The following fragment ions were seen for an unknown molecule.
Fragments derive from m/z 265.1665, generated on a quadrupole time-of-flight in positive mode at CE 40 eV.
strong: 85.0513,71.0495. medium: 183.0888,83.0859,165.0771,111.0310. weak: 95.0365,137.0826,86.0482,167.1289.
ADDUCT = [M+H]+
FORMULA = C13H20N4O2
SMILES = O=C(Nc1ncn(C2CCCCC2)n1)C1CCCO1
NAME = (2S)-N-(1-cyclohexyl-1H-1,2,4-triazol-3-yl)oxolane-2-carboxamide
